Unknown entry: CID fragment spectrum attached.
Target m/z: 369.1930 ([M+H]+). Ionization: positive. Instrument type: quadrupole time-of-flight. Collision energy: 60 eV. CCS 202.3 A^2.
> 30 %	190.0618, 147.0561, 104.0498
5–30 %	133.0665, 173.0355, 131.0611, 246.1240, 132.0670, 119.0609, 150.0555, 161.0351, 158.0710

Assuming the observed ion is [M+H]+, M is 369.1930 - 1.0073 = 368.1857 Da.
58 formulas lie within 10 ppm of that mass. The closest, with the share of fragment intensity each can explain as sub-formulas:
C13H24N10OS +0.5 ppm, 95%
C20H24N4O3 +2.4 ppm, 100%
C15H25ClN8O +4.7 ppm, 95%
C14H25N8O2P +5.2 ppm, 95%
The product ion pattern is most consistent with C20H24N4O3 (mass error +2.4 ppm, RDBE 11).
Product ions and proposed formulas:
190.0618 C9H8N3O2+, loss of C11H17NO
173.0355 C9H5N2O2+, loss of C11H20N2O
147.0561 C8H7N2O+, loss of C12H18N2O2
131.0611 C8H7N2+, loss of C12H18N2O3
104.0498 C7H6N+, loss of C13H19N3O3
Result: N-[4-carbamoyl-3-(piperidin-1-yl)phenyl]-2-(cyclopropylmethyl)-1,3-oxazole-4-carboxamide | C20H24N4O3 | NC(=O)c1ccc(NC(=O)c2coc(CC3CC3)n2)cc1N1CCCCC1
